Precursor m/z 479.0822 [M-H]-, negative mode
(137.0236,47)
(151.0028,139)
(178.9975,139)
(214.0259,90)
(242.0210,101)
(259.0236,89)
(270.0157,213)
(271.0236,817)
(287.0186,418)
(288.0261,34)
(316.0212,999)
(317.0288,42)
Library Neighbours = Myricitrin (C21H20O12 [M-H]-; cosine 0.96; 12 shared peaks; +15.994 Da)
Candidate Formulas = C12H17ClF4N8O6 (-0.2 ppm), C21H25ClF3O3PS (-1.6 ppm), C21H20O13 (-1.9 ppm), C20H24Cl2F6S (+3.1 ppm), C15H26Cl2N2O11 (-3.9 ppm); 245 CHNOPSFCl formulas within 5 ppm
Formula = C21H20O13
Fragments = 317.0288 C15H9O8-, 316.0212 C15H8O8-, 288.0261 C14H8O7-, 287.0186 C14H7O7-, 271.0236 C14H7O6-, 270.0157 C14H6O6-, 259.0236 C13H7O6-, 151.0028 C7H3O4-
Neutral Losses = C6H10O5 (an anhydrohexose) to 317.0288
Np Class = Shikimates and Phenylpropanoids / Flavonoids / Flavonols
Name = myricetin-3-O-hexoside
Smiles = O=c1c(OC2OC(CO)C(O)C(O)C2O)c(-c2cc(O)c(O)c(O)c2)oc2cc(O)cc(O)c12
Reported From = Betula pubescens, Betula pendula, Vitis vinifera and others
Instrument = Orbitrap ID-X
Collision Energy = NCE 60%
